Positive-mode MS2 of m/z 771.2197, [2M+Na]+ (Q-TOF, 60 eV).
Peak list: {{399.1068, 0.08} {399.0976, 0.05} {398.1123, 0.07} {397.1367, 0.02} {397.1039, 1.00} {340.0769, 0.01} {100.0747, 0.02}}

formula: C18H19ClN4O3
fragments: 397.1039 C18H19ClN4NaO3+
smiles: COC1CC(c2nnc(C)o2)N(C(=O)Cc2c[nH]c3ccc(Cl)cc23)C1
name: 2-(5-chloro-1H-indol-3-yl)-1-[(2R,4S)-4-methoxy-2-(5-methyl-1,3,4-oxadiazol-2-yl)pyrrolidin-1-yl]ethan-1-one
